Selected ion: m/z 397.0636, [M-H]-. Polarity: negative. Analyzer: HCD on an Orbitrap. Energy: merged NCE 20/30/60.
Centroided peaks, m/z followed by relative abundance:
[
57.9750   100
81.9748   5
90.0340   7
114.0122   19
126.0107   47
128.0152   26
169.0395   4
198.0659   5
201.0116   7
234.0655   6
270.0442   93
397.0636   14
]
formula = C18H15ClN6OS
smiles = Cc1nnc(SCc2nc3ccccc3c(=O)n2-c2ccccc2Cl)n1N
